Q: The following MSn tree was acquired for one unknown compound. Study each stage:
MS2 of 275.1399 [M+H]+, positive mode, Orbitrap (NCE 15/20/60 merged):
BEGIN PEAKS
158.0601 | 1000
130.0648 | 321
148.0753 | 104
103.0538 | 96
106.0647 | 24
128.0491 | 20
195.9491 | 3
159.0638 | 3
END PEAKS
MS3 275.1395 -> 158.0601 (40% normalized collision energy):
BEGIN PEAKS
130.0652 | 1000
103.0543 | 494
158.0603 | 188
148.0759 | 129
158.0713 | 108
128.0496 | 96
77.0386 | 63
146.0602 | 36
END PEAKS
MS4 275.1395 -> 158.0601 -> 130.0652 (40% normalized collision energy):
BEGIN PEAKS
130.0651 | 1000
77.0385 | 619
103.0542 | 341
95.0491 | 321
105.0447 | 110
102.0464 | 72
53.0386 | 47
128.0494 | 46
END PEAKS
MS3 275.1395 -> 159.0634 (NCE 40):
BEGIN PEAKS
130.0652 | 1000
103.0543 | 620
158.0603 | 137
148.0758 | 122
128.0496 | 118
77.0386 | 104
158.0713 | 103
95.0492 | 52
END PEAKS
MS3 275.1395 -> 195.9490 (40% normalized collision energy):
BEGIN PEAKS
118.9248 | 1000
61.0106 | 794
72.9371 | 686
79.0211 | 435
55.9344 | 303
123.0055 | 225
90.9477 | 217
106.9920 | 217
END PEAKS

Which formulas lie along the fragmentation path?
C15H19N2O3+ -(C5H11NO2)-> C10H8NO+ -(CO)-> C9H8N+
Formula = C15H18N2O3
Class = Carboxylic acids and derivatives
Smiles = Cn1ccc2ccc(C(=O)NC(C(=O)O)C(C)C)cc21
